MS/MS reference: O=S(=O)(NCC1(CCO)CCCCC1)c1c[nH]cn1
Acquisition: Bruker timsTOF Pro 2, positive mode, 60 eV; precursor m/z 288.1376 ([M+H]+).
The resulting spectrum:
m/z (Th)	Abund
67.0286	16
67.0544	18
77.0386	15
79.0541	49
81.0697	77
95.0838	7
130.9917	100
138.1290	9
Collision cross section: 168.7
